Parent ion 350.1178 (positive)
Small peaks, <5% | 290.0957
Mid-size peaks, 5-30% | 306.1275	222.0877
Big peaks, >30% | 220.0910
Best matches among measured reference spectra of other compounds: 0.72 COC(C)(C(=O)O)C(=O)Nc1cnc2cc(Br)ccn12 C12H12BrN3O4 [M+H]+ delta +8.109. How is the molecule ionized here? [M+H]+. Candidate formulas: C16H19N3O4S (+2.6 ppm), C9H13F6N7O (+5.6 ppm), C15H18F3NO5 (-9.1 ppm), C19H13F2N5 (-9.7 ppm); 88 CHNOPSFCl formulas within 10 ppm. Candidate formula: C16H19N3O4S. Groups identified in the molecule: carboxylic acid; amide; methoxy; benzene ring; pyrrolidine; thiazole. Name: 2-methoxy-2-methyl-2-{[2-(pyrrolidin-1-yl)-1,3-benzothiazol-6-yl]carbamoyl}acetic acid. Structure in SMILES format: COC(C)(C(=O)O)C(=O)Nc1ccc2nc(N3CCCC3)sc2c1. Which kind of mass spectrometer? Bruker timsTOF Pro 2. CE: 40 eV. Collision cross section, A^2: 189.6.
